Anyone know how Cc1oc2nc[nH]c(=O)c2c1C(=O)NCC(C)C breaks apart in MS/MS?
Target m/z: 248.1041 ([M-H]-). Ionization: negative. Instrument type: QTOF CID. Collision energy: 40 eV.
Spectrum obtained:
76.0196:29 78.0351:94 79.0189:346 92.9983:208 105.0458:112[C6H5N2-] 106.0301:28 119.0246:24[C6H3N2O-] 120.0082:44[C6H2NO2-] 147.0199:999[C7H3N2O2-] 149.0354:199[C7H5N2O2-] 173.0235:56 175.0149:334[C8H3N2O3-] 248.1041:42[C12H14N3O3-]
Collision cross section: 155.6
